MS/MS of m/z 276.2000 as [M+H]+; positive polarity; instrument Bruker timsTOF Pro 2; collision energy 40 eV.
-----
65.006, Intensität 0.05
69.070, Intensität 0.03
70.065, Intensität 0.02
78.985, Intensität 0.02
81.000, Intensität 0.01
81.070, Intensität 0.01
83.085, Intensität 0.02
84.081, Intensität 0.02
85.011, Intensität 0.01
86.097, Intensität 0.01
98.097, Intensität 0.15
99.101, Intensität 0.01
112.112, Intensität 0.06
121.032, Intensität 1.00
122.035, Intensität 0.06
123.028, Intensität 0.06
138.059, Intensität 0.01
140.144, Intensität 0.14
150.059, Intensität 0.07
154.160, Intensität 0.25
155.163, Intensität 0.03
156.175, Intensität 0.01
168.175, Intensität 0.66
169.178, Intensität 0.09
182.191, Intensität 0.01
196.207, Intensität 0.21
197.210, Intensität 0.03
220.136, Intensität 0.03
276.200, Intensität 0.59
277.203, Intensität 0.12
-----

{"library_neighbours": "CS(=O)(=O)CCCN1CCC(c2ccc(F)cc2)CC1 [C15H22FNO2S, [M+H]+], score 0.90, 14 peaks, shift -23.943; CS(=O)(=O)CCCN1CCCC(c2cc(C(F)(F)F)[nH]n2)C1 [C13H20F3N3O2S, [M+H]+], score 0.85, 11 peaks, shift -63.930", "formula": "C14H29NO2S", "fragments": "196.207 C13H26N+; 168.175 C11H22N+; 154.160 C10H20N+; 121.032 C4H9O2S+; 98.097 C6H12N+", "groups": "sulfone; tertiary amine", "smiles": "C1(C(C)(C)C)CCCN(CCCS(C)(=O)=O)CC1"}
